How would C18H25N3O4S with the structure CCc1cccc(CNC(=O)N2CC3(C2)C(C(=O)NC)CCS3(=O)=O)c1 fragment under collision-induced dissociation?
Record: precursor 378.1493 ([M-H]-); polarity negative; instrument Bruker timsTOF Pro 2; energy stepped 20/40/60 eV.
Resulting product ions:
- 132.083 [2.9%]
- 136.078 [5.9%]
- 153.103 [13.9%]
- 160.044 [3.7%]
- 160.066 [12.6%]
- 200.037 [4.5%]
- 217.066 [100.0%]
- 218.063 [2.9%]
- 243.045 [11.3%]
- 378.151 [8.6%]
Collision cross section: 187.3
